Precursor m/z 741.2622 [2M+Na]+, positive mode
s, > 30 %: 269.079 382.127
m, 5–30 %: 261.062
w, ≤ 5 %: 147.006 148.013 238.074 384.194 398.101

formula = C19H21NO6
fragments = 382.127 C19H21NNaO6+
groups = carboxylic acid; amide; benzene ring; morpholine; furan
smiles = Cc1ccc(OCc2ccc(C(=O)N3CCOCC3C(=O)O)o2)c(C)c1
instrument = Bruker timsTOF Pro 2
collision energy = 40 eV
ccs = 251.7
